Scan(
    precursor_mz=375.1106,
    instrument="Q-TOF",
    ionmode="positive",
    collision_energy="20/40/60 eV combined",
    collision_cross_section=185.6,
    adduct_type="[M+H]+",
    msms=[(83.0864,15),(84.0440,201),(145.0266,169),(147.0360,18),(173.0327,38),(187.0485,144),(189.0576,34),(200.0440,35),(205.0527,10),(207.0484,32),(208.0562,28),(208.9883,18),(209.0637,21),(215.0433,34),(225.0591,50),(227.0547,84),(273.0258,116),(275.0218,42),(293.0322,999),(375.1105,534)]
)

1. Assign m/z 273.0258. C9H7F2N4O2S+
2. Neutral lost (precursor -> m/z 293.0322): C6H10
3. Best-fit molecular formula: C15H17F3N4O2S
4. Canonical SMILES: O=S(=O)(Nc1ncn(C2CCCCC2)n1)c1cccc(C(F)(F)F)c1
5. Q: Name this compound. N-(1-cyclohexyl-1H-1,2,4-triazol-3-yl)-3-(trifluoromethyl)benzene-1-sulfonamide
